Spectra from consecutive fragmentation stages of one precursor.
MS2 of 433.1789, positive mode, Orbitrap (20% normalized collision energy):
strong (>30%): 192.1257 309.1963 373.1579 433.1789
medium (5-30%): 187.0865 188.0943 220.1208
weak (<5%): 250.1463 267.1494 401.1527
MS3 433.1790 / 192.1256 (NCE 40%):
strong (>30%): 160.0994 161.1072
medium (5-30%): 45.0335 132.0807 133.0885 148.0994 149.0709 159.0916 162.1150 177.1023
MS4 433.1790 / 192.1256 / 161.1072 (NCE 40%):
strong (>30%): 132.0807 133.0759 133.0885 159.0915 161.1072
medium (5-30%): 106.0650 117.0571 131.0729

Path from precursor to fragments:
C22H29N2O5S+, minus C11H13O4S gives C11H16N2O+, minus CH3O gives C10H13N2+
{"adduct": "[M+H]+", "formula": "C22H28N2O5S", "smiles": "O=S(=O)(Nc1ccc2c(c1)N(C(=O)COC)CCC2)c1ccc(OCCC)c(C)c1"}
